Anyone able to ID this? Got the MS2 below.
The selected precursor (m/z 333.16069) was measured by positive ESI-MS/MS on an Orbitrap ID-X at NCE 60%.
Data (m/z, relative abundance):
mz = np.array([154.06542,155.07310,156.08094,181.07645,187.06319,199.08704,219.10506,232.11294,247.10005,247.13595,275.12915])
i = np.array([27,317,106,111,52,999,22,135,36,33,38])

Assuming [M+H]+, what neutral mass results? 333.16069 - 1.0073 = 332.1534 Da.
25 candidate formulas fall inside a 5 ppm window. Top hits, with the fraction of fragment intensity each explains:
C18H21FN2O3 -0.6 ppm, 86%
C21H20N2O2 +2.8 ppm, 98%
C11H18F2N8O2 +4.0 ppm, 90%
Preferred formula C21H20N2O2 -- +2.8 ppm, RDBE 13, strongest fragment support.
Peak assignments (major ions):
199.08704 C12H11N2O+, loss of C9H10O
181.07645 C12H9N2+, loss of C9H12O2
156.08094 C11H10N+, loss of C10H11NO2
155.07310 C11H9N+, loss of C10H12NO2
Likely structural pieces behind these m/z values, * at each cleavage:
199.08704 *NC(=O)c1ccc(-c2ccncc2)cc1
156.08094 *c1ccc(-c2ccncc2)cc1
155.07310 *c1ccc(-c2ccncc2)cc1
On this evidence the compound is ROCK inhibitor-2 (C21H20N2O2), SMILES COc1cccc(C(C)NC(=O)c2ccc(-c3ccncc3)cc2)c1.
